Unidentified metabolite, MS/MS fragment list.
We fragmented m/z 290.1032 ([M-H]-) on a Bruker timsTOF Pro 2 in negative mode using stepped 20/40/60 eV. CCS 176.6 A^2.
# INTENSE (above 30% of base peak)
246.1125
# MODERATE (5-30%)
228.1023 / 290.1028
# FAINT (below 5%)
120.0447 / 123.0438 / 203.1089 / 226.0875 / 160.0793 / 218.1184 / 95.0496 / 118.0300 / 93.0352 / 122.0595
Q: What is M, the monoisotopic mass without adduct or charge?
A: 291.1107
Q: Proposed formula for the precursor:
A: C15H16NO5-
Q: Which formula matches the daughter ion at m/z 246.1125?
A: C14H16NO3-
Q: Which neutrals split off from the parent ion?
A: CO2 (carbon dioxide) to 246.1125
Q: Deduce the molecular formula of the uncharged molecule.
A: C15H17NO5
Q: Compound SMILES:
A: N1(C(=O)C2CC3CCC2O3)CCc2occc2C1C(=O)O
Q: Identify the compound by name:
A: rac-5-[(1R,2S,4S)-7-oxabicyclo[2.2.1]heptane-2-carbonyl]-4H,5H,6H,7H-furo[3,2-c]pyridine-4-carboxylic acid
